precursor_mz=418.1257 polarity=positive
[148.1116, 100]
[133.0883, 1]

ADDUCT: [M+H]+
CANDIDATE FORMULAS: C18H23ClF2N3O2P (-0.1 ppm), C20H23N3O3S2 (+0.8 ppm), C18H24ClNO8 (-1.5 ppm), C25H20FNO2S (-3.5 ppm), C9H24Cl2F3N9S (-4.9 ppm); 97 CHNOPSFCl formulas within 5 ppm
FORMULA: C20H23N3O3S2
GROUPS: aniline nitrogen, sulfonamide, benzene ring, piperazine, thiophene
SMILES: Cc1ccc(N2CCN(S(=O)(=O)c3cc(-c4cc(C)no4)cs3)CC2)c(C)c1
NAME: 1-(2,4-DIMETHYLPHENYL)-4-{[4-(3-METHYL-1,2-OXAZOL-5-YL)THIOPHEN-2-YL]SULFONYL}PIPERAZINE
INSTRUMENT: Orbitrap ID-X
COLLISION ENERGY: 60% (normalized)
